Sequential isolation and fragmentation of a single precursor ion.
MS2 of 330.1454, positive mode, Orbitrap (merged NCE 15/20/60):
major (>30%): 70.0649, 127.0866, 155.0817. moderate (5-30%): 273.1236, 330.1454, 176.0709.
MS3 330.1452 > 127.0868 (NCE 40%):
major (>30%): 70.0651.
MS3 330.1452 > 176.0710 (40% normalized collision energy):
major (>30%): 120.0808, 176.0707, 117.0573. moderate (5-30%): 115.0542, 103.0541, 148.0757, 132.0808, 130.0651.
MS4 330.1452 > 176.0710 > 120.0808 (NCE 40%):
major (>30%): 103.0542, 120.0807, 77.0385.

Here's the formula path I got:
C17H20N3O4+ -(C11H9NO3)-> C6H11N2O+
C17H20N3O4+ -(C7H10N2O2)-> C10H10NO2+ -(C2O2)-> C8H10N+
What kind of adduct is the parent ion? [M+H]+. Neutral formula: C17H19N3O4. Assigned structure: O=C(CN)N1CCCC1C(=O)Nc1ccc2c(C)cc(=O)oc2c1.
